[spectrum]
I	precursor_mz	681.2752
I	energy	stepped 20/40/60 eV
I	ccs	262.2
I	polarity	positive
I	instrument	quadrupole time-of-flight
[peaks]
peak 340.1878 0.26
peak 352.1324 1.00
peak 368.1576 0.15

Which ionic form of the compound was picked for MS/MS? [2M+Na]+. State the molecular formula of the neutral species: C19H20FNO3.
